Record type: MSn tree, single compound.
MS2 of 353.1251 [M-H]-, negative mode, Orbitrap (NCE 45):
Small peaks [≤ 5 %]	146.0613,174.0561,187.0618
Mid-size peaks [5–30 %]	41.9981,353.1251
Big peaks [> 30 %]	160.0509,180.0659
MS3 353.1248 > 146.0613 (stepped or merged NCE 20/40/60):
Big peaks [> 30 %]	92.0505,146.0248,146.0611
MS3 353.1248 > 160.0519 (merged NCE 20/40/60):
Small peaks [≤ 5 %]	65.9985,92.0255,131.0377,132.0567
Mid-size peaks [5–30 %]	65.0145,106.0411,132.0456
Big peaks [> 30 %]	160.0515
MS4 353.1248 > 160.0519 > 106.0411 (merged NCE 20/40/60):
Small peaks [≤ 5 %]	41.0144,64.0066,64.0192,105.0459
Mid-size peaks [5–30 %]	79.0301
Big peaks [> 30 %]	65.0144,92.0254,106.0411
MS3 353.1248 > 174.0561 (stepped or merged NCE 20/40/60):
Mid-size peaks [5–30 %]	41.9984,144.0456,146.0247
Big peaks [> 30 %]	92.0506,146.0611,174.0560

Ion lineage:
C18H17N4O4- -(C9H9N3O3)-> C9H8NO-
C18H17N4O4- -(C10H11NO3)-> C8H6N3O- -(C3H2O)-> C5H4N3-
C18H17N4O4- -(C8H9N3O2)-> C10H8NO2-
FORMULA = C18H18N4O4
SMILES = COc1cc(OC)cc(C(=O)N2CCc3nc4cc[nH]n4c(=O)c3C2)c1
